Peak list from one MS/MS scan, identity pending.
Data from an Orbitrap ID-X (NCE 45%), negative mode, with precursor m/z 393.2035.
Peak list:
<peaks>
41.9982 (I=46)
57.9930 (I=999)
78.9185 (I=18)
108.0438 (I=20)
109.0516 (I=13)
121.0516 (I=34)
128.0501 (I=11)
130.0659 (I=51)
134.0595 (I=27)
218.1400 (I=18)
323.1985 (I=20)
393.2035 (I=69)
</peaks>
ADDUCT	[M-H]-
FORMULA	C21H26N6O2
SMILES	n1(C)cc(CNCC2CCN(c3ncc(C(=O)NO)cn3)CC2)c2ccccc21
NAME	Quisinostat
